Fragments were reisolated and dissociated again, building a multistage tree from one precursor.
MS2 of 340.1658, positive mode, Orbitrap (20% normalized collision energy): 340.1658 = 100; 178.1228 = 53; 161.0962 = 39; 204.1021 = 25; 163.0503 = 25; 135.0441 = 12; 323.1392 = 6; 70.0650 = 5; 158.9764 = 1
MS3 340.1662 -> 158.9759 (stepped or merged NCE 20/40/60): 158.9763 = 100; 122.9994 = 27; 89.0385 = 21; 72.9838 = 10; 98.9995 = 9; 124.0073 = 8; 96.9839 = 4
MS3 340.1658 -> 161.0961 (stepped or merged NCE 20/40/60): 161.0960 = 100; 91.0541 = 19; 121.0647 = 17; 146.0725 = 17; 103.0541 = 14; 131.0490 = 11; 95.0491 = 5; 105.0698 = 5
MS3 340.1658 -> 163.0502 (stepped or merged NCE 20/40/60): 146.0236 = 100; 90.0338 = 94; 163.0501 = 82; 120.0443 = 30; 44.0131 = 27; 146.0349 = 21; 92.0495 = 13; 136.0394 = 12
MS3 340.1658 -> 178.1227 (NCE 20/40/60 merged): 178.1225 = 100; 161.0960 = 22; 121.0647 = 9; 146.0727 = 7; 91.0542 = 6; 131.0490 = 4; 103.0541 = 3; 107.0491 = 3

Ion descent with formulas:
C19H22N3O3+ -(C8H9N3O2)-> C11H13O+
C19H22N3O3+ -(C11H15NO)-> C8H7N2O2+
C19H22N3O3+ -(C8H6N2O2)-> C11H16NO+
Adduct: [M+H]+
Formula: C19H21N3O3
Smiles: c1cc(C2CCN(C(=O)Nc3ccc(C(N)=O)cc3)C2)ccc1OC
